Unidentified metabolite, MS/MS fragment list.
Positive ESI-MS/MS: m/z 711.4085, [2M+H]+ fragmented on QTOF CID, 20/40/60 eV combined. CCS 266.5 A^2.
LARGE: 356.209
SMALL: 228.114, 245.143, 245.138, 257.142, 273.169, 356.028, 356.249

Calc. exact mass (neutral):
355.2008
Ion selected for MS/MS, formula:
C38H51N10O4+
Interpreted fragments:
356.209 C19H26N5O2+; 228.114 C13H14N3O+
Calculated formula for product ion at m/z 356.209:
C19H26N5O2+
Give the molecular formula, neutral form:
C19H25N5O2
Double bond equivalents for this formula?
10
List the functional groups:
amide; benzene ring
Write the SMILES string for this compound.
CCNC(=O)C1CN(C(=O)c2nc(C)n(-c3ccccc3C(C)C)n2)C1
